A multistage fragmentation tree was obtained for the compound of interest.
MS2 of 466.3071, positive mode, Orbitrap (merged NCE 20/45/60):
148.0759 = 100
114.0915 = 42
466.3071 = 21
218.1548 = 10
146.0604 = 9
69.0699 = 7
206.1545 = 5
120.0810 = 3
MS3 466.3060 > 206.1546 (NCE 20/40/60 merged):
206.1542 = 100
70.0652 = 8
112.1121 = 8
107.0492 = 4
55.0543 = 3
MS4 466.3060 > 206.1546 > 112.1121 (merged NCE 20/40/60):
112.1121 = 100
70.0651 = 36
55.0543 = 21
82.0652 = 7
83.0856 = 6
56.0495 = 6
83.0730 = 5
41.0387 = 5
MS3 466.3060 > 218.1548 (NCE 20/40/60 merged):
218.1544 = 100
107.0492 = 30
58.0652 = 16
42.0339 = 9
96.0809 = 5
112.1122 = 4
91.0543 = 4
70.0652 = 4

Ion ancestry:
C28H40N3O3+ -(C15H20N2O2)-> C13H20NO+ -(C6H6O)-> C7H14N+
C28H40N3O3+ -(C14H20N2O2)-> C14H20NO+
1. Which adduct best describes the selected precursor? [M+H]+
2. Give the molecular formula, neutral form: C28H39N3O3
3. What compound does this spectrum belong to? JDTic
4. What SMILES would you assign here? CC(C)C(CN1CCC(C)(c2cccc(O)c2)C(C)C1)NC(=O)C1Cc2ccc(O)cc2CN1
